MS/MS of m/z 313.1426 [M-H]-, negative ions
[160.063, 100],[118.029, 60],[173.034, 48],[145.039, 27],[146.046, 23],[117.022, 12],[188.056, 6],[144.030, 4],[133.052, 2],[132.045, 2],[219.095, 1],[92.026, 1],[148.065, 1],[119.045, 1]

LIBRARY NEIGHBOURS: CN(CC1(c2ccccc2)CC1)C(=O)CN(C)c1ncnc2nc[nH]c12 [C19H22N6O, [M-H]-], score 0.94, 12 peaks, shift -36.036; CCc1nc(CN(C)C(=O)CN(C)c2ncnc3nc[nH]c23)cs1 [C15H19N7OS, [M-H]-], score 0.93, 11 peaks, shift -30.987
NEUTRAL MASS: 314.1491
FORMULA: C15H18N6O2
FRAGMENTS: 160.063 C7H6N5-, 146.046 C6H4N5-, 144.030 C6H2N5-, 118.029 C7H4NO-, 117.022 C5HN4-
GROUPS: amide; furan; imidazole; pyrimidine
SMILES: Cc1occc1CN(C)C(=O)CN(C)c1ncnc2nc[nH]c12
INSTRUMENT: Bruker timsTOF Pro 2
COLLISION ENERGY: 40 eV
CCS: 173.0
